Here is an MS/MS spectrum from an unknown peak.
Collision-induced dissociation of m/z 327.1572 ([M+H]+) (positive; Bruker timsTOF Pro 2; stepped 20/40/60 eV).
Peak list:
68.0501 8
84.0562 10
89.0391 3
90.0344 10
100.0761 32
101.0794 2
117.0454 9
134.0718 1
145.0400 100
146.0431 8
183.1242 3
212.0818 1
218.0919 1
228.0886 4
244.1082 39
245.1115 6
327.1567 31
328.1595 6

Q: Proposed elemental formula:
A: C16H18N6O2
Q: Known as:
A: 3-[(2S,4R)-4-methoxy-2-(4-methyl-4H-1,2,4-triazol-3-yl)pyrrolidine-1-carbonyl]-1H-indazole
Q: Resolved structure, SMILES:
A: COC1CC(c2nncn2C)N(C(=O)c2n[nH]c3ccccc23)C1
